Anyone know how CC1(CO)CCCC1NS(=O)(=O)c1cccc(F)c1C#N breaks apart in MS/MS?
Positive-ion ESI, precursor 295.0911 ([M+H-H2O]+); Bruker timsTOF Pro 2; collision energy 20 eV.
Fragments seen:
67.055 4 C5H7+
86.060 2 C4H8NO+
93.070 3 C7H9+
95.086 100 C7H11+
110.097 7 C7H12N+
183.987 3 C7H3FNO2S+
201.013 31 C7H6FN2O2S+
213.014 5 C8H6FN2O2S+
227.030 9 C9H8FN2O2S+
295.091 27 C14H16FN2O2S+
Ion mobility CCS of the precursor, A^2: 159.2
